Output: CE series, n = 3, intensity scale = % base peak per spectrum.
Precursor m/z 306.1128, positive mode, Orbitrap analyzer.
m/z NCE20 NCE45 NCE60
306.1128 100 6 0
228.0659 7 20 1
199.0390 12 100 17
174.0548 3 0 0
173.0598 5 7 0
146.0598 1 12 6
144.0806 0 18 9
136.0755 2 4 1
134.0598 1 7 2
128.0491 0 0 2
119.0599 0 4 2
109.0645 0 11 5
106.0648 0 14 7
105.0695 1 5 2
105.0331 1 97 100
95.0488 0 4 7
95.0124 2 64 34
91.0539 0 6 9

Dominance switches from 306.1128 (C19H16NO3+) to 105.0331 (C7H5O+) across the collision energy range.
- Adduct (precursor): [M+H]+
- Neutral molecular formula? C19H15NO3
- In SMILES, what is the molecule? Cc1cccc(NC(=O)c2ccc(C(=O)c3ccccc3)o2)c1
- Annotated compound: 5-benzoyl-N-(3-methylphenyl)-2-furamide
